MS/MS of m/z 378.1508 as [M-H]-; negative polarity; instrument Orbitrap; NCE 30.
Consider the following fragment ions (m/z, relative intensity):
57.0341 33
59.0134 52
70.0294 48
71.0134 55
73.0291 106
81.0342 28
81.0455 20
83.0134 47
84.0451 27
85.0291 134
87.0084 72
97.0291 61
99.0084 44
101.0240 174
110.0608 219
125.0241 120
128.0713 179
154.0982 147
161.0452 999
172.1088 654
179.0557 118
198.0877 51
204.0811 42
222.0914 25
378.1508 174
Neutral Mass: 379.1591
Precursor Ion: C14H24N3O9-
Fragments: 172.1088 C7H14N3O2-; 161.0452 C6H9O5-; 128.0713 C6H10NO2-; 110.0608 C6H8NO-; 101.0240 C4H5O3-
Formula: C14H25N3O9
Rdbe: 4
Class: Carbohydrates and carbohydrate conjugates
Groups: carboxylic acid, alcohol, primary amine
Smiles: CC1OC(OC2C(O)C(O)C(O)C(O)C2O)C(N)CC1N=C(N)C(=O)O
Name: Kasuminl
